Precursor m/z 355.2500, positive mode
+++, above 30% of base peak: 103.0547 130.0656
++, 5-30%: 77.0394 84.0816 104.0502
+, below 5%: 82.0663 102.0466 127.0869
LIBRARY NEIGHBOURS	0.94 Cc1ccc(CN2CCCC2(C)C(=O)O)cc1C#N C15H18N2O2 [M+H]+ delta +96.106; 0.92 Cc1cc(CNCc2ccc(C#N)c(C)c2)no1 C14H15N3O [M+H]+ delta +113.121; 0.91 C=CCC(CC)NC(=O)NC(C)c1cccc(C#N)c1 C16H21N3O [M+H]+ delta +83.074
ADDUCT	[M+H]+
FORMULA	C21H30N4O
FRAGMENTS	130.0656 C9H8N+; 103.0547 C8H7+; 84.0816 C5H10N+
SMILES	O=C(NC1CCCCC1)NC1CCN(C(C)c2cccc(C#N)c2)CC1
NAME	3-{1-[1-(3-cyanophenyl)ethyl]piperidin-4-yl}-1-cyclohexylurea
INSTRUMENT	Bruker timsTOF Pro 2
COLLISION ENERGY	60 eV
CCS	191.4
